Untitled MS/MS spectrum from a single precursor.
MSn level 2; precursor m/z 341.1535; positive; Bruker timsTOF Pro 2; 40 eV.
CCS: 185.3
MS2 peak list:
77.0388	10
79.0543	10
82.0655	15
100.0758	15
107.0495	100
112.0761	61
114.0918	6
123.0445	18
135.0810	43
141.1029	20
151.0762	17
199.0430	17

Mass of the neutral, [M+H]+ basis: 341.1535 - 1.0073 = 340.1462 Da
Formula: C16H24N2O4S, +1.6 ppm, RDBE 6 (one of 58 candidates at 10 ppm).
Main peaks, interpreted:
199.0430 C9H11O3S+, loss of C7H14N2O
141.1029 C7H13N2O+, loss of C9H12O3S
135.0810 C9H11O+, loss of C7H14N2O3S
112.0761 C6H10NO+, loss of C10H15NO3S
107.0495 C7H7O+, loss of C9H18N2O3S
Best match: (4aS,7aR)-6-(4-ethoxy-2-methylbenzenesulfonyl)-4-methyl-octahydropyrrolo[3,4-b][1,4]oxazine (C16H24N2O4S), SMILES CCOc1ccc(S(=O)(=O)N2CC3OCCN(C)C3C2)c(C)c1
